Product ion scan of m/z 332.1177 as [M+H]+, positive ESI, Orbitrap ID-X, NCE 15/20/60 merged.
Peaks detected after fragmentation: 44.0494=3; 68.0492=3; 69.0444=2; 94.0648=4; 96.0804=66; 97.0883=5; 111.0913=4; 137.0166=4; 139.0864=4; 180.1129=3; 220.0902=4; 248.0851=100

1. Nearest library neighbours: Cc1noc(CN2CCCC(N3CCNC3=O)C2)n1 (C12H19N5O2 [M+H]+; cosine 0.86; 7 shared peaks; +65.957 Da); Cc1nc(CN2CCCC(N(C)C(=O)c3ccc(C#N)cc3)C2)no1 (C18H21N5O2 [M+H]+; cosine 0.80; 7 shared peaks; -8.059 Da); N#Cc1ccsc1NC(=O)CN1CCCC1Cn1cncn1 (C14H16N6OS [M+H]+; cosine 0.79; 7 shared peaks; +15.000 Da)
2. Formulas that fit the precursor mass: C9H16F3N5O5 (+0.2 ppm), C15H17N5O2S (+0.4 ppm), C15H14F5N3 (-1.1 ppm), C13H19FN3O4P (+2.1 ppm); 28 CHNOPSFCl formulas within 5 ppm
3. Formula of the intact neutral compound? C15H17N5O2S
4. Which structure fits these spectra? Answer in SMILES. Cc1noc(C2CCCCN2Cc2nc(-c3cccs3)no2)n1
5. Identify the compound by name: 2-(3-METHYL-1,2,4-OXADIAZOL-5-YL)-1-{[3-(THIOPHEN-2-YL)-1,2,4-OXADIAZOL-5-YL]METHYL}PIPERIDINE
